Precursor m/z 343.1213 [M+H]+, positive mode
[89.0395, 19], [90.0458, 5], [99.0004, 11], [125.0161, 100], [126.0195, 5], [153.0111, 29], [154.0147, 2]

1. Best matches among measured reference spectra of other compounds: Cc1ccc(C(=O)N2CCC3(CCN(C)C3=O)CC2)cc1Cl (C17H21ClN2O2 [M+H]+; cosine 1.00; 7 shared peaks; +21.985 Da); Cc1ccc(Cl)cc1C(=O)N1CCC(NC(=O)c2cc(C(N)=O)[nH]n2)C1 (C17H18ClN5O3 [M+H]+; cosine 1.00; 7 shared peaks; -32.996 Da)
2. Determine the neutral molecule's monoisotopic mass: 342.1135
3. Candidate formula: C19H19ClN2O2
4. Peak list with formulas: 153.0111 C8H6ClO+, 125.0161 C7H6Cl+, 89.0395 C7H5+
5. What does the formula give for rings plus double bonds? 11
6. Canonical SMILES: CC(=O)N1CCCN(C(=O)c2ccc(C)c(Cl)c2)c2ccccc21
7. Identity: 1-[5-(3-chloro-4-methylbenzoyl)-2,3,4,5-tetrahydro-1H-1,5-benzodiazepin-1-yl]ethan-1-one
8. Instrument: Bruker timsTOF Pro 2
9. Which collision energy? 60 eV
10. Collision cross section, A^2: 177.4
